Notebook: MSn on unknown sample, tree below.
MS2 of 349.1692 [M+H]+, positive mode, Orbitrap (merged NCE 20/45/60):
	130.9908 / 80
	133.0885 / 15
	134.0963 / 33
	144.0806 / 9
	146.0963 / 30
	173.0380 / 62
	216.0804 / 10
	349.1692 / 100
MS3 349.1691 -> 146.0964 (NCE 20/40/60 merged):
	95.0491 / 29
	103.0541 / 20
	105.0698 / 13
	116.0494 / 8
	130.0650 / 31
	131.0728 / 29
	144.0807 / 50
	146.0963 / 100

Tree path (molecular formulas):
C17H25N4O2S+ -(C7H13N3O2S)-> C10H12N+
{"formula": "C17H24N4O2S", "smiles": "CC(C)n1cc(S(=O)(=O)N2CCN(C)CC2c2ccccc2)cn1"}
